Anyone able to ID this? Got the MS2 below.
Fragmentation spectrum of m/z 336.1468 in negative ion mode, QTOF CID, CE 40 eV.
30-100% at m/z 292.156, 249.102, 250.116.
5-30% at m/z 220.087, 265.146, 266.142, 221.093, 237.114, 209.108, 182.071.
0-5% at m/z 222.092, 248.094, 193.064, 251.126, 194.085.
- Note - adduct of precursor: [M-H]-
- Name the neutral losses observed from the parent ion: CO2 (carbon dioxide) to 292.156
- Which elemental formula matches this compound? C18H19N5O2
- Predicted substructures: carboxylic acid, pyridine, pyrazole
- Best-matching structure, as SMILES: CC(C)n1ncc2c(C(=O)O)cc(C=Cc3cc4n(n3)CCC4)nc21
